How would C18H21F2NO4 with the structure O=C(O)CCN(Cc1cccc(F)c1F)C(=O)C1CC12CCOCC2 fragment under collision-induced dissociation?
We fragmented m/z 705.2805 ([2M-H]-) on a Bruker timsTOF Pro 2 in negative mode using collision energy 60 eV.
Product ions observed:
- SMALL: 213.073	243.082
- MEDIUM: 100.019	260.109
- LARGE: 120.026	280.116
